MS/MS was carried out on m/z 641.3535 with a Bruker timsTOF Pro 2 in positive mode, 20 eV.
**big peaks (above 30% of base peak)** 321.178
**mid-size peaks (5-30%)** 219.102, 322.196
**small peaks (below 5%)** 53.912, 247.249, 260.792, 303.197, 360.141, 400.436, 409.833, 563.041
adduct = [2M+H]+
neutral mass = 320.1736
formula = C17H24N2O4
fragments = 219.102 C13H15O3+
groups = amide; methoxy; benzene ring
smiles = COc1ccc(C(=O)N(C)CCC(N)=O)c(OC2CCCC2)c1
